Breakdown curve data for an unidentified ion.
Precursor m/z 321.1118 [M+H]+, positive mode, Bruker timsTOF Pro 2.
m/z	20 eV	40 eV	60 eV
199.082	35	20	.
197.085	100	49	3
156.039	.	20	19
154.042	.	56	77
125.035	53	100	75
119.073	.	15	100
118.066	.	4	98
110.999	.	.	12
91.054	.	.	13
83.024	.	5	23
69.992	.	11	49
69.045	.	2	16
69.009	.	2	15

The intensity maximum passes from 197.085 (C10H14ClN2+) at low energy to 119.073 (C8H9N+) at high energy.
Can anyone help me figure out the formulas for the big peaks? 197.085 C10H14ClN2+, 154.042 C8H9ClN+, 125.035 C5H5N2O2+, 119.073 C8H9N+, 118.066 C8H8N+, 110.999 C6H4Cl+, 83.024 C3H3N2O+, 69.045 C3H5N2+
Predicted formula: C15H17ClN4O2
Structure, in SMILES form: Cc1cc(NC(=O)N2CCN(c3cccc(Cl)c3)CC2)no1
